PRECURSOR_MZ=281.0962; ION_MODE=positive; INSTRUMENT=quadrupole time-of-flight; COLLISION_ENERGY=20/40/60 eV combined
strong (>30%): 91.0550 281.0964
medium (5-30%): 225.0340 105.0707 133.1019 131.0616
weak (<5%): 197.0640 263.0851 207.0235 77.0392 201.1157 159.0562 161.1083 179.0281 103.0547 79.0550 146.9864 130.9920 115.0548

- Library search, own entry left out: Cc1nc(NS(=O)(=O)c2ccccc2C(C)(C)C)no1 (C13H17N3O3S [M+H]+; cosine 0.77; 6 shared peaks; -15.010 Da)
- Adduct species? [M+H]+
- MolecularFormula: C13H16N2O3S
- Neutral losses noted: C4H8 (butene) to 225.0340
- Diagnostic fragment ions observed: 77.0392 = phenyl
- RDB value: 7
- Identify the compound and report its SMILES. CC(C)(C)c1ccccc1S(=O)(=O)Nc1ccon1
